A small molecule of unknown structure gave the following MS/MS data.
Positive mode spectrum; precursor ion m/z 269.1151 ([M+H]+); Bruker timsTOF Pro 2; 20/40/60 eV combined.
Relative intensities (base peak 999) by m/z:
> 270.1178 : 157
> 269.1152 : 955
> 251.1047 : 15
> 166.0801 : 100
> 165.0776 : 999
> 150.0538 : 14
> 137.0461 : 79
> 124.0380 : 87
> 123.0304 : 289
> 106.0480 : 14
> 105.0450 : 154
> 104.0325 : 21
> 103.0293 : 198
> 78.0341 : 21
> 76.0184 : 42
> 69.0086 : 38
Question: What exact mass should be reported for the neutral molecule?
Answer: 268.1073
Question: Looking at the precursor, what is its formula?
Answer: C13H13N6O+
Question: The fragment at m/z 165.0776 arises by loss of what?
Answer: C6H4N2
Question: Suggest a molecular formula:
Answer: C13H12N6O
Question: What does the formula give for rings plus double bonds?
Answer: 11
Question: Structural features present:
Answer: amide, nitrile, pyridine
Question: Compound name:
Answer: 5-cyano-N-{5H,6H,7H,8H-[1,2,4]triazolo[4,3-a]pyridin-3-yl}pyridine-2-carboxamide
Question: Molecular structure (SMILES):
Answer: N#Cc1ccc(C(=O)Nc2nnc3n2CCCC3)nc1
